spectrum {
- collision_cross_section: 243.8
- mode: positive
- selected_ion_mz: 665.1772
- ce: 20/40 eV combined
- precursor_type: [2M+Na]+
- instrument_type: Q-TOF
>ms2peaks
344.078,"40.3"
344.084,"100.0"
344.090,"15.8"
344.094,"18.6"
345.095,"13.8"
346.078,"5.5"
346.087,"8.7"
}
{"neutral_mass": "321.0947", "formula": "C15H16FN3O2S"}
